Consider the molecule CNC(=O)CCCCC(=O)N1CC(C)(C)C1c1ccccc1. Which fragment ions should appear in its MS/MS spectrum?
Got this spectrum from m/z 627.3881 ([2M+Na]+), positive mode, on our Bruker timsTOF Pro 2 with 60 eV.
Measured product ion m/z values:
m_z = [193.095, 269.126, 325.189]
rel = [10, 12, 100]
ann = ["C8H14N2NaO2+", "C14H18N2NaO2+", "C18H26N2NaO2+"]
